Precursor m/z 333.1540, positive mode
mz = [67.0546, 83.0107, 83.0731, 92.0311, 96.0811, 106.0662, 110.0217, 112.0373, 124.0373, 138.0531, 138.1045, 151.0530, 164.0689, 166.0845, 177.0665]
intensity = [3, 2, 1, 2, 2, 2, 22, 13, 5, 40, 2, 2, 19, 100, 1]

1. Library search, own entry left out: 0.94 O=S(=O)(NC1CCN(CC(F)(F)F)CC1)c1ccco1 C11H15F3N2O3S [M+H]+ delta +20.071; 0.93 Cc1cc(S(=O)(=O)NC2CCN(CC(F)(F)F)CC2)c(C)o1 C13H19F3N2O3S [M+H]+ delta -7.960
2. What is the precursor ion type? [M+H]+
3. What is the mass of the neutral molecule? 332.1460
4. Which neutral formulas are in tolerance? C11H20F4N4O3 (-1.3 ppm), C14H19F3N4O2 (+2.1 ppm), C12H24N6OS2 (+4.3 ppm); 50 CHNOPSFCl formulas within 10 ppm
5. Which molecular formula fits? C14H19F3N4O2
6. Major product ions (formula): 166.0845 C7H11F3N+; 164.0689 C7H9F3N+; 138.0531 C5H7F3N+; 124.0373 C4H5F3N+; 112.0373 C3H5F3N+; 110.0217 C3H3F3N+
7. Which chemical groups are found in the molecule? amide, methoxy, tertiary amine, pyridine, piperidine, trifluoromethyl
8. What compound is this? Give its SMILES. COc1ncc(NC2CCN(CC(F)(F)F)CC2)cc1C(N)=O
9. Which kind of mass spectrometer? Bruker timsTOF Pro 2
10. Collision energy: 40 eV
11. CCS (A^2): 173.7
